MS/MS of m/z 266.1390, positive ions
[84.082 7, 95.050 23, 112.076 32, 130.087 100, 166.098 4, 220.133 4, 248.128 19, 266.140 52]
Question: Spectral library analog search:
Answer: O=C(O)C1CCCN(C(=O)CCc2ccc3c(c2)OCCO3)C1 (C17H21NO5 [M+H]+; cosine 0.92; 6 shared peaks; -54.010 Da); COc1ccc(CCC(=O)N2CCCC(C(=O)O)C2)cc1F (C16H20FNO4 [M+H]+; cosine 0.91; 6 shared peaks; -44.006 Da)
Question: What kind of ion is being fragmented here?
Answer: [M+H]+
Question: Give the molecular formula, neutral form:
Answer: C14H19NO4
Question: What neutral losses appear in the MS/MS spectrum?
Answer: H2O (water) to 248.128
Question: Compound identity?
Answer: 1-[3-(5-methylfuran-2-yl)propanoyl]piperidine-3-carboxylic acid
Question: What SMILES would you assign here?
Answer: Cc1ccc(CCC(=O)N2CCCC(C(=O)O)C2)o1
Question: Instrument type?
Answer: Bruker timsTOF Pro 2
Question: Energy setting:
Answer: 20 eV
Question: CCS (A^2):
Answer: 157.9
